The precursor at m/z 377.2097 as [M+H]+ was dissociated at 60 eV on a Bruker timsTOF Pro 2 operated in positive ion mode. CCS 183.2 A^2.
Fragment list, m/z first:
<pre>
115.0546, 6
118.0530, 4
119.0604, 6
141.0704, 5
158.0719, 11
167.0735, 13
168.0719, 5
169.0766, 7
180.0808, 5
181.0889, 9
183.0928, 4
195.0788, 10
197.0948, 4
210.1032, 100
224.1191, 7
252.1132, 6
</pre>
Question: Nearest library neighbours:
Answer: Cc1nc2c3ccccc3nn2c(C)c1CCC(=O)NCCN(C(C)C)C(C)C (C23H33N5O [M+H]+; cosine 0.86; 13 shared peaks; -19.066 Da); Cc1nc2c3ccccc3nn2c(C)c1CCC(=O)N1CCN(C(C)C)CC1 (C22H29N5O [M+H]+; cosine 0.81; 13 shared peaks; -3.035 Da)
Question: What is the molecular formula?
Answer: C21H24N6O
Question: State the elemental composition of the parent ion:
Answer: C21H25N6O+
Question: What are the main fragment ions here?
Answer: 252.1132 C15H14N3O+, 224.1191 C14H14N3+, 210.1032 C13H12N3+
Question: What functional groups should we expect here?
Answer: amide, benzene ring, pyrazole, pyrimidine
Question: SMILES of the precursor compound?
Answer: n1(CC(C)NC(=O)CCc2c(C)nc3c4ccccc4nn3c2C)cccn1
Question: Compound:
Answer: 3-{2,4-dimethylpyrimido[1,2-b]indazol-3-yl}-N-[1-(1H-pyrazol-1-yl)propan-2-yl]propanamide
